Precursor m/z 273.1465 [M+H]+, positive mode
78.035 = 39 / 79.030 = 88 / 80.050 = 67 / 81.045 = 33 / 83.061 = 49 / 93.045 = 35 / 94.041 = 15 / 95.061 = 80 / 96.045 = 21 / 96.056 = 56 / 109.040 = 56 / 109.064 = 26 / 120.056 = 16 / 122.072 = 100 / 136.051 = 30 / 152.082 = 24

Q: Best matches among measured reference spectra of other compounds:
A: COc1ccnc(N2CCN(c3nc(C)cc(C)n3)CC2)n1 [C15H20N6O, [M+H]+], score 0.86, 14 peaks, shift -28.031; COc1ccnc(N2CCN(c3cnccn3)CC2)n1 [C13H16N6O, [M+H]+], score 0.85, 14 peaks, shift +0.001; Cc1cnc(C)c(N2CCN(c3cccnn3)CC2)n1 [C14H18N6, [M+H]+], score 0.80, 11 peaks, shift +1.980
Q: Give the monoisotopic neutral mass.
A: 272.1386
Q: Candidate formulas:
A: C13H16N6O (+2.4 ppm), C11H21N4O2P (-3.6 ppm), C17H20O3 (-7.4 ppm); 19 CHNOPSFCl formulas within 10 ppm
Q: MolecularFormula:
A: C13H16N6O
Q: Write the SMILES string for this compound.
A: COc1ccnc(N2CCN(c3ncccn3)CC2)n1
Q: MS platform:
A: Bruker timsTOF Pro 2
Q: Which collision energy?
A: 60 eV
Q: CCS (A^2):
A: 163.7
